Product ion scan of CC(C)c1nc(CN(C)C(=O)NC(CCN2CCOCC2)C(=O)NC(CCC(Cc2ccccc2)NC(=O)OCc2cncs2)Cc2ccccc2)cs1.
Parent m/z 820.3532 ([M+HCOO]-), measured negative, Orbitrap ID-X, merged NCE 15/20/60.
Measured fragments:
[101.043, 3], [169.080, 8], [212.103, 15], [446.244, 3], [489.249, 13],
[616.331, 41], [659.336, 100]
